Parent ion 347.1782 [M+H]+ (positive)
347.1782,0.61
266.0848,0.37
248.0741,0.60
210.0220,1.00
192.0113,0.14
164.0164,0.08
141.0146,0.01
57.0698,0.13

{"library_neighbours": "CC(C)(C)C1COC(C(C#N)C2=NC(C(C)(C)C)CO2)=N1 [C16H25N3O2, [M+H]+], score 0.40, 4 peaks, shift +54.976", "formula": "C19H26N2O2S", "fragments": "248.0741 C13H14NO2S+, 192.0113 C9H6NO2S+, 164.0164 C8H6NOS+, 57.0698 C4H9+", "diagnostic_ions": "57.0698 = butyl cation", "smiles": "Cc1sc2ccn(CC(C)C)c(=O)c2c1C(=O)N1CCCCCC1", "name": "3-(AZEPANE-1-CARBONYL)-2-METHYL-5-(2-METHYLPROPYL)-4H,5H-THIENO[3,2-C]PYRIDIN-4-ONE", "instrument": "Orbitrap ID-X", "collision_energy": "stepped or merged NCE 20/30/60"}
